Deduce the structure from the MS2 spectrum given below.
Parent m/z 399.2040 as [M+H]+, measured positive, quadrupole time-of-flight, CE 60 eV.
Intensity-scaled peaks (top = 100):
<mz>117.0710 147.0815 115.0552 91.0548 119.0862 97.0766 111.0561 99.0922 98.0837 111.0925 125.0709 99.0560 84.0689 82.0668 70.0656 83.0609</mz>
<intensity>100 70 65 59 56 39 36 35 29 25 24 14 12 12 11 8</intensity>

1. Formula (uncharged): C21H26N4O4
2. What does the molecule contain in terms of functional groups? amide, tertiary amine, benzene ring, piperazine
3. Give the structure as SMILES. Cc1cc(NC(=O)CN2CCN(C(=O)COc3ccc4c(c3)CCC4)CC2)no1
